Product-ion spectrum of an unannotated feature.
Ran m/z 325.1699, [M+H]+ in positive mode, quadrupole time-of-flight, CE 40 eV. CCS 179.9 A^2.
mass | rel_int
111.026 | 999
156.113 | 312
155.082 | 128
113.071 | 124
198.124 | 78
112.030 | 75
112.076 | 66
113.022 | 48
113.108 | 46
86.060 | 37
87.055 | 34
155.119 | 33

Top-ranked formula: C15H24N4O2S
Which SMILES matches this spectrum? Cc1ccsc1CNC(=O)NCCN1CCN(C(C)=O)CC1
